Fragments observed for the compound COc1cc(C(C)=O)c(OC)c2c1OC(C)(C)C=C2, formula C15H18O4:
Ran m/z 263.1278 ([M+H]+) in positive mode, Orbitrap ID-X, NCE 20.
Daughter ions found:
<pre>
221.1179|100
263.1283|84
206.0944|51
231.1386|13
245.1179|11
43.0179|8
189.0913|6
203.1435|6
213.1281|3
185.1328|2
205.0865|2
</pre>
